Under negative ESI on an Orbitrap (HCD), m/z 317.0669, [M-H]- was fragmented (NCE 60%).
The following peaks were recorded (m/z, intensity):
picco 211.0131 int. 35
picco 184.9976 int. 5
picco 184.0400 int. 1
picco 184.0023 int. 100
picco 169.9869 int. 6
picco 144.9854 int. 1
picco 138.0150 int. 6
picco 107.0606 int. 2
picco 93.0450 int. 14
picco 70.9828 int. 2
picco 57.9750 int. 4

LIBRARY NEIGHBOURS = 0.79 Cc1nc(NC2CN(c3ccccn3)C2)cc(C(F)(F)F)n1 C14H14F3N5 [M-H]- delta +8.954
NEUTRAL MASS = 318.0751
FORMULA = C15H12F2N4S
FRAGMENTS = 211.0131 C9H5F2N2S-, 184.9976 C7H3F2N2S-, 184.0023 C8H4F2NS-, 169.9869 C7H2F2NS-, 93.0450 C5H5N2-
GROUPS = benzene ring, pyridine, thiazole, aryl fluoride
SMILES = Fc1cc(F)c2nc(NC3CN(c4ccccn4)C3)sc2c1
